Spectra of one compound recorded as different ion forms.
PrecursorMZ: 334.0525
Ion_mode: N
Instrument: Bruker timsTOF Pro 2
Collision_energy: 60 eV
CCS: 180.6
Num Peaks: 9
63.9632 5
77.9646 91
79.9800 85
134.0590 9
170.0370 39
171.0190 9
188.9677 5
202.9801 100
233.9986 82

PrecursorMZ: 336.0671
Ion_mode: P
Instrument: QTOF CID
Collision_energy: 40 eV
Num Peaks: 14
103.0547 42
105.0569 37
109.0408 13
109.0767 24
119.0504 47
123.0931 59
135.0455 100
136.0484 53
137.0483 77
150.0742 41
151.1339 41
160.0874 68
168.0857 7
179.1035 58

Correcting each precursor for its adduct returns 335.0598 from 334.0525 as [M-H]-; 335.0598 from 336.0671 as [M+H]+.
Q: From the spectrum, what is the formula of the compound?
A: C13H18ClNO5S
Q: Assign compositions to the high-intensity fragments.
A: from the [M+H]+ precursor, 103.0547 C8H7+
Q: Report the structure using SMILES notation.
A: COCc1cc(Cl)cc(S(=O)(=O)NC(C(=O)O)C(C)C)c1
